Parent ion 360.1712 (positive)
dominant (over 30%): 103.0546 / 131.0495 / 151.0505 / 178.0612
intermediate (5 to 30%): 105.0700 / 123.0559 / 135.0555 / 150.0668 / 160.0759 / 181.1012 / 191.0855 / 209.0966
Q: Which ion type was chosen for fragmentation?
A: [M+H]+
Q: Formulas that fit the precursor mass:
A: C13H23FN7O2P (+1.2 ppm), C22H21N3O2 (+1.5 ppm), C20H26NO3P (-3.1 ppm), C15H18FN9O (+5.8 ppm), C18H27ClFNO3 (-6.8 ppm); 66 CHNOPSFCl formulas within 10 ppm
Q: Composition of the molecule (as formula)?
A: C22H21N3O2
Q: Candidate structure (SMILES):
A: O=C(c1ccccc1CCc1ccccc1)N1CCc2nc[nH]c(=O)c2C1
Q: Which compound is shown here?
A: 6-[2-(2-phenylethyl)benzoyl]-3H,4H,5H,6H,7H,8H-pyrido[4,3-d]pyrimidin-4-one
Q: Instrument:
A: Bruker timsTOF Pro 2
Q: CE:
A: 40 eV
Q: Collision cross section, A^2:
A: 183.6
